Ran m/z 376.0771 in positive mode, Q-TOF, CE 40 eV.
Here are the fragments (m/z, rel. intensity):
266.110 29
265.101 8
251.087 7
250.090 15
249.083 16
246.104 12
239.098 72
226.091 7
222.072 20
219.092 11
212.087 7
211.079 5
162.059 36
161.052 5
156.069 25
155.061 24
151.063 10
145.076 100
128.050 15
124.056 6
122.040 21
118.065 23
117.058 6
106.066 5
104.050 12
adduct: [M+H]+
formula: C17H14FN3O4S
smiles: O=C(O)Cc1cccc(NS(=O)(=O)c2cnn(-c3ccccc3F)c2)c1
